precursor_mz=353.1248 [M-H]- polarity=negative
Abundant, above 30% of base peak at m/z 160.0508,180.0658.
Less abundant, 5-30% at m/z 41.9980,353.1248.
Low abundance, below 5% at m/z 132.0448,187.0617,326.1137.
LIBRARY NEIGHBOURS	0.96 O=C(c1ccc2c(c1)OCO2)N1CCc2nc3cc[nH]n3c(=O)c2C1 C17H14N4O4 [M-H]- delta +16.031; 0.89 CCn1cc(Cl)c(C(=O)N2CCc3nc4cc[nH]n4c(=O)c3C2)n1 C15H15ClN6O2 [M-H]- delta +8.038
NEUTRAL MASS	354.1328
FORMULA	C18H18N4O4
FRAGMENTS	187.0617 C9H7N4O-, 180.0658 C9H10NO3-, 160.0508 C8H6N3O-, 41.9980 CNO-
SMILES	COc1cc(OC)cc(C(=O)N2CCc3nc4cc[nH]n4c(=O)c3C2)c1
NAME	7-(3,5-dimethoxybenzoyl)-5,6,7,8-tetrahydropyrazolo[1,5-a]pyrido[4,3-d]pyrimidin-9(1H)-one
INSTRUMENT	Orbitrap ID-X
COLLISION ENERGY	45% (normalized)
